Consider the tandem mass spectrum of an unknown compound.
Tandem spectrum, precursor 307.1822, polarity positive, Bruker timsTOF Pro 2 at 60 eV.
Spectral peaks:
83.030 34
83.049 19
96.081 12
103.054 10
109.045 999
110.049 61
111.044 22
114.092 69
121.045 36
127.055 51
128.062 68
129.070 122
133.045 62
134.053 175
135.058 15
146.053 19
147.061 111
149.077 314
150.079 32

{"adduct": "[M+H]+", "formula": "C17H23FN2O2", "smiles": "CNC(=O)CCCCC(=O)N1CCCC1c1cccc(F)c1"}
